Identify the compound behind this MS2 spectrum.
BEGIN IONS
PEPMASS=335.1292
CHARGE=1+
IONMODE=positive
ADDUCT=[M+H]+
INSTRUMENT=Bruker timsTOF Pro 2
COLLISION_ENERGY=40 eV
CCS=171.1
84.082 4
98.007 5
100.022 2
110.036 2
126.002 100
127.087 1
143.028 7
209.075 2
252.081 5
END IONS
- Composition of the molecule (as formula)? C14H18N6O2S
- 2D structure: Cc1ncsc1C(=O)NC1CCN(C(=O)Nc2cn[nH]c2)CC1
